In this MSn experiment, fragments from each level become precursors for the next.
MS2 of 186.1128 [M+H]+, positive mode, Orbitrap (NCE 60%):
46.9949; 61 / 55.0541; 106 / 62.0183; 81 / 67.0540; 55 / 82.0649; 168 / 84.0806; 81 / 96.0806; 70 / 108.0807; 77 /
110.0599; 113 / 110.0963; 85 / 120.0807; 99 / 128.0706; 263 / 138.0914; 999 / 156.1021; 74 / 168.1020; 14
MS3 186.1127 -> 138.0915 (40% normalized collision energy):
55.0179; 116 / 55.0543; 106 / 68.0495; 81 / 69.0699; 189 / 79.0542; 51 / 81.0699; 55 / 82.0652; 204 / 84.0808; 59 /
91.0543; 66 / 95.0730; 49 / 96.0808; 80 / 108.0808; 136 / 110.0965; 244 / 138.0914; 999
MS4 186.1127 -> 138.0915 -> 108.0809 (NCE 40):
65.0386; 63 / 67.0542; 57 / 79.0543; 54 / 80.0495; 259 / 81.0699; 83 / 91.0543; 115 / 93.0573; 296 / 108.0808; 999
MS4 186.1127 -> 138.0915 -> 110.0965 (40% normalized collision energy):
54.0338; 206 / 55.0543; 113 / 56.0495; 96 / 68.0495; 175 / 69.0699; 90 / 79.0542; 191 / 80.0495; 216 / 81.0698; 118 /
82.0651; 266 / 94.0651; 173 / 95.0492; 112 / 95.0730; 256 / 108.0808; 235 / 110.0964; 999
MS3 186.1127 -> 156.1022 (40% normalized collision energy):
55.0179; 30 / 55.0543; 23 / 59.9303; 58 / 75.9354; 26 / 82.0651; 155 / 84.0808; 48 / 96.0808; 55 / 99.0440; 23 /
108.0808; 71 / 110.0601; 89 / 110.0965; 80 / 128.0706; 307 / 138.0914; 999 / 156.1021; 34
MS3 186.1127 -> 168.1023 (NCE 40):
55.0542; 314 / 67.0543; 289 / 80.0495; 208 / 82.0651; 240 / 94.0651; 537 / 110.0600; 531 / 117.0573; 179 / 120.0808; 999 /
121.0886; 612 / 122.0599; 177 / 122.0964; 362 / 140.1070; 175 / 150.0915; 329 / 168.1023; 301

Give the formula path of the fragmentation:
C9H16NO3+ -(CH4O2)-> C8H12NO+ -(CH2O)-> C7H10N+
C9H16NO3+ -(CH4O2)-> C8H12NO+ -(CO)-> C7H12N+
C9H16NO3+ -(CH2O)-> C8H14NO2+
C9H16NO3+ -(H2O)-> C9H14NO2+
1. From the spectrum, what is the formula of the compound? C9H15NO3
2. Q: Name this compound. prima-1
3. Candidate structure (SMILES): O=C1C2CCN(CC2)C1(CO)CO
